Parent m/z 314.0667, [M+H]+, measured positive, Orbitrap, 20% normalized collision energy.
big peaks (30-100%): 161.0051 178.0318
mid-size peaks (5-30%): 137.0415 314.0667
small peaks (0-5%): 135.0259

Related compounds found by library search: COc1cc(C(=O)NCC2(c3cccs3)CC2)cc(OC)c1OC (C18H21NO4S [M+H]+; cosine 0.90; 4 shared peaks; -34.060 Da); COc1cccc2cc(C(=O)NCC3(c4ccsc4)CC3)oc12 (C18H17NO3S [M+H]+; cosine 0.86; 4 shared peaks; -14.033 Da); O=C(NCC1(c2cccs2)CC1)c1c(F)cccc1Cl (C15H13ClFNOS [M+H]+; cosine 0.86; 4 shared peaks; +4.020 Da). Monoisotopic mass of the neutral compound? 313.0595. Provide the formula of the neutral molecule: C17H15NOS2. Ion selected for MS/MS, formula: C17H16NOS2+. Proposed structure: O=C(NCC1(c2ccsc2)CC1)c1cc2ccccc2s1.
